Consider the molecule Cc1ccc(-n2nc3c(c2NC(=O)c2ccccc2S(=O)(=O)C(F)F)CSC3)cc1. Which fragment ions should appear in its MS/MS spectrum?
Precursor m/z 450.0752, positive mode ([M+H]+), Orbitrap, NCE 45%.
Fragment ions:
small, 0-5%: m/z 170.060	450.077
medium, 5-30%: m/z 105.033	107.073	215.064	218.992	291.097	302.130	335.110	404.089
large, 30-100%: m/z 168.995	170.991	229.043
